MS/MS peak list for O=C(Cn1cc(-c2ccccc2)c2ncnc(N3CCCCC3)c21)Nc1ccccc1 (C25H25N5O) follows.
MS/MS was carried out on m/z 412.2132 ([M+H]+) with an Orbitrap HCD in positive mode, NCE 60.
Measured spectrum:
mz_values = [181.0758,206.0710,208.0867,209.0947,223.0978,249.1132,263.1293,291.1605];
intensity_values = [0.19,0.15,0.19,0.23,0.63,0.30,0.18,1.00];
annotation = ["","C13H8N3+","C13H10N3+","C13H11N3+","C13H11N4+","C15H13N4+","C16H15N4+","C18H19N4+"]
